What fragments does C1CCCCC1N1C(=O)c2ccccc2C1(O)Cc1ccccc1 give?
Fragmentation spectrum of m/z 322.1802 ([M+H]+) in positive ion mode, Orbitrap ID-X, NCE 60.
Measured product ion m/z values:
strong (>30%): 195.0802 [C14H11O+] 177.0696 [C14H9+] 205.0648 [C15H9O+]
medium (5-30%): 194.0724 [C14H10O+] 178.0775 [C14H10+] 167.0853 [C13H11+] 176.0619 [C14H8+] 105.0331 [C7H5O+]
weak (<5%): 165.0696 [C13H9+] 152.0617 83.0852 [C6H11+] 116.0492 [C8H6N+] 181.0646 [C13H9O+] 55.0540 [C4H7+]
